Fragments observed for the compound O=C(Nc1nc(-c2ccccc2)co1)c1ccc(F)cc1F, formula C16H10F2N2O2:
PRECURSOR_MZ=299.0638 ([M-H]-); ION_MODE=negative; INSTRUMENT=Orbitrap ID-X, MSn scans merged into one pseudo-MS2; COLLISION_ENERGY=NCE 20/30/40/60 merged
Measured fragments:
strong (>30%): 279.0574 [C16H8FN2O2-] 141.0459 [C9H5N2-]
medium (5-30%): 100.0194 41.9983 [CNO-] 251.0625 [C15H8FN2O-] 93.0141 [C6H2F-] 299.0640 [C16H9F2N2O2-] 120.0254 [C7H3FN-] 185.0354 [C10H5N2O2-] 65.0145 [C3HN2-] 113.0203 [C6H3F2-] 74.0036
